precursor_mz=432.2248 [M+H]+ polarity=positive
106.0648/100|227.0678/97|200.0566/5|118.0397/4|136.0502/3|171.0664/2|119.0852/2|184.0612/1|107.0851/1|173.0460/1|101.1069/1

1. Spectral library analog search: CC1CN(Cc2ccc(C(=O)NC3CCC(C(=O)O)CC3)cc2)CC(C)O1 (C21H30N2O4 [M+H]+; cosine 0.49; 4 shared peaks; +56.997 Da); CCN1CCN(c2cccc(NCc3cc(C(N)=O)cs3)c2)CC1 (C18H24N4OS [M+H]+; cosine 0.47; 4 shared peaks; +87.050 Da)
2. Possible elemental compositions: C22H25N9O (-1.6 ppm), C16H30ClF4N7 (-2.8 ppm), C18H33ClF3N3O3 (+2.9 ppm), C26H32ClF2N (-3.7 ppm), C21H29F4N3O2 (-4.8 ppm); 54 CHNOPSFCl formulas within 5 ppm
3. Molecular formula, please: C22H25N9O
4. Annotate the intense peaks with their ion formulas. 227.0678 C10H7N6O+; 118.0397 C6H4N3+; 106.0648 C7H8N+
5. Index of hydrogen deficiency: 15
6. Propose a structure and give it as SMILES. CN1CCN(Cc2ccc(NC(=O)c3[nH]ncc3Nc3ncnc4[nH]ccc34)cc2)CC1
7. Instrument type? Orbitrap ID-X
8. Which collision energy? NCE 60%
